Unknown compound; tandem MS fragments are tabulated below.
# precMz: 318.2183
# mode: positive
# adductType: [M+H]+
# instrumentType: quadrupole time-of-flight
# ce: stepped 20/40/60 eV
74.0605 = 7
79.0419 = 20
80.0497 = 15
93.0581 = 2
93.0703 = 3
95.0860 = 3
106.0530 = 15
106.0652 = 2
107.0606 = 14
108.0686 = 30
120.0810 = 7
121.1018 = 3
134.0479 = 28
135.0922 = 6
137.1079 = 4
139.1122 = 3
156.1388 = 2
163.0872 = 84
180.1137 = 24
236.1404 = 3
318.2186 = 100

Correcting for [M+H]+, the parent compound comes out at 318.2183 - 1.0073 = 317.2110 Da.
10 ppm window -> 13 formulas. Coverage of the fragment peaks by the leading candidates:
C11H27N9S 0.0 ppm, 45%
C18H27N3O2 +2.2 ppm, 99%
C11H24FN9O +7.1 ppm, 68%
Best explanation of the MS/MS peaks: C18H27N3O2 (+2.2 ppm, RDBE 7).
Fragment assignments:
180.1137 C9H14N3O+, loss of C9H14O
163.0872 C9H11N2O+, loss of C9H17NO
134.0479 C7H6N2O+, loss of C11H22NO
108.0686 C6H8N2+, loss of C12H20NO2
106.0530 C6H6N2+, loss of C12H22NO2
80.0497 C5H6N+, loss of C13H22N2O2
79.0419 C5H5N+, loss of C13H23N2O2
Assign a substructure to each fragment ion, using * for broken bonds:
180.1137 *NC(=O)NC(CC)c1ccncc1
163.0872 *C(=O)NC(CC)c1ccncc1
134.0479 *C(=O)NC(*)c1ccncc1
108.0686 *NC(*)c1ccncc1
With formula C18H27N3O2, the structure that explains the spectrum is CCC(NC(=O)NC1CCOC2(CCCC2)C1)c1ccncc1.
